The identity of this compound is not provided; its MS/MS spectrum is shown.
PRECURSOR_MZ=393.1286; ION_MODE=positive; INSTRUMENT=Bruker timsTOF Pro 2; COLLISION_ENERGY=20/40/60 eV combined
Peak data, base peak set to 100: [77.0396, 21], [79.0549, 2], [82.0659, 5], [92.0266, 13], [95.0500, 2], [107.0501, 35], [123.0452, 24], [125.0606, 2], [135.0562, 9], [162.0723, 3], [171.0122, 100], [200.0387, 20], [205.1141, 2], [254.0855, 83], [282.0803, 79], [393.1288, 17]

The [M+H]+ assignment implies a neutral mass of 393.1286 - 1.0073 = 392.1213 Da.
Formula: C19H21FN2O4S, +1.8 ppm, RDBE 10 (one of 160 candidates at 10 ppm).
My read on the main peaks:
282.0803 C13H16NO4S+, loss of C6H6FN
82.0659 C5H8N+, loss of C14H14FNO4S
Observed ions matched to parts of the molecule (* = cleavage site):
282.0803 *C(=O)C1CCN(S(=O)(=O)c2ccc(OC)cc2)CC1
82.0659 *C1CCN(*)CC1
Compound: N-(4-fluorophenyl)-1-(4-methoxybenzenesulfonyl)piperidine-4-carboxamide. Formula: C19H21FN2O4S. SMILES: COc1ccc(S(=O)(=O)N2CCC(C(=O)Nc3ccc(F)cc3)CC2)cc1.
